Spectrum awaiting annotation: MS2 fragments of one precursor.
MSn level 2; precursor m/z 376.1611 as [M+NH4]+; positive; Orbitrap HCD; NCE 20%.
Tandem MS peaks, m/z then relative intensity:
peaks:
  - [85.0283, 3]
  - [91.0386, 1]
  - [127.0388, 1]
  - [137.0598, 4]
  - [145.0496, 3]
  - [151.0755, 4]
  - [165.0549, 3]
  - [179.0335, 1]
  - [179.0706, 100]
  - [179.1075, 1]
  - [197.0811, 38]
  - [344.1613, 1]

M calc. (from [M+NH4]+): 376.1611 - 18.0338 = 358.1273 Da
A 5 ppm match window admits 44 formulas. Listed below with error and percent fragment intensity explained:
C15H20F2N4O2S -0.6 ppm, 99%
C11H19N8O4P +1.6 ppm, 99%
C16H22O9 +2.5 ppm, 98%
Tie-break: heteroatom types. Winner C16H22O9 (+2.5 ppm, RDBE 6); runner-up C11H19N8O4P needs more element kinds.
Consistent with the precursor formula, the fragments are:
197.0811 C10H13O4+, loss of C6H13NO5
179.0706 C10H11O3+, loss of C6H15NO6
151.0755 C9H11O2+, loss of C7H15NO7
145.0496 C6H9O4+, loss of C10H17NO5
137.0598 C8H9O2+, loss of C8H17NO7
Substructures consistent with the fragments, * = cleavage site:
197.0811 *Oc1cccc(CCC(=O)O)c1OC
179.0706 *c1cccc(CCC(=O)O)c1OC
151.0755 *CCc1cccc(O*)c1OC
137.0598 *Cc1cccc(O*)c1OC
The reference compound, COc1c(CCC(=O)O)cccc1OC1OC(CO)C(O)C(O)C1O, has the formula C16H22O9.
